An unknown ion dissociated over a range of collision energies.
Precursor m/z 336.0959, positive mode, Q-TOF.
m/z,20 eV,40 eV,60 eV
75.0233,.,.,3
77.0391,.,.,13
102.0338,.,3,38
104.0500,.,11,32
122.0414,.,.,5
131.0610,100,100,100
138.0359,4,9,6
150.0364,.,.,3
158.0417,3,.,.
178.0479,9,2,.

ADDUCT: [M+H]+
FRAGMENTS: 104.0500 C7H6N+; 102.0338 C7H4N+; 77.0391 C6H5+
FORMULA: C16H12F3N3O2
SMILES: N#Cc1ccc(NCC(=O)Nc2ccc(F)cc2OC(F)F)cc1
